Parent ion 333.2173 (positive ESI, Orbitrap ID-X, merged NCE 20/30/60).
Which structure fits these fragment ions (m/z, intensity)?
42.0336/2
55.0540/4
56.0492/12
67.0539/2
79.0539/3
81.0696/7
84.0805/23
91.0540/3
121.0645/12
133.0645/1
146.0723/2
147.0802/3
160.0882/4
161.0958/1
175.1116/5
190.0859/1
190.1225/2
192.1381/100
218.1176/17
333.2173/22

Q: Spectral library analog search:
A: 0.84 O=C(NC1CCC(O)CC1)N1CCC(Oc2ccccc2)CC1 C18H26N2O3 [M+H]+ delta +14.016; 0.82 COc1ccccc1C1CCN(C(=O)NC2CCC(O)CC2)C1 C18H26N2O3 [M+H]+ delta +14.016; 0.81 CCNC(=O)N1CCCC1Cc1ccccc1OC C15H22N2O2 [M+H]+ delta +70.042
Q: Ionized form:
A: [M+H]+
Q: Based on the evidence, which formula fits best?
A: C19H28N2O3
Q: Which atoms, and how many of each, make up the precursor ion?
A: C19H29N2O3+
Q: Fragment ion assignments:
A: 218.1176 C13H16NO2+, 192.1381 C12H18NO+, 175.1116 C12H15O+, 121.0645 C8H9O+, 84.0805 C5H10N+, 81.0696 C6H9+, 56.0492 C3H6N+, 55.0540 C4H7+
Q: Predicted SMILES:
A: COc1cccc(C2CCN(C(=O)NC3CCC(O)CC3)CC2)c1
